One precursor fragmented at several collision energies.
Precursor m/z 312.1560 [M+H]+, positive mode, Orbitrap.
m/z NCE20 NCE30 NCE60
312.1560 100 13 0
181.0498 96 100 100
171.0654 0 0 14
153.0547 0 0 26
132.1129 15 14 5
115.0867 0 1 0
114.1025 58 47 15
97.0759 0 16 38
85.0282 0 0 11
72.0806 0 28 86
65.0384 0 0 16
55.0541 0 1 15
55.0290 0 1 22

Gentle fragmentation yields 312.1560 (C14H22N3O5+) as the main ion, while stronger fragmentation makes 181.0498 (C9H9O4+) the main ion.
FORMULA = C14H21N3O5
CLASS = Benzene and substituted derivatives / Benzoic acids and derivatives
NAME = Leonurine
SMILES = COc1cc(C(=O)OCCCCN=C(N)N)cc(OC)c1O
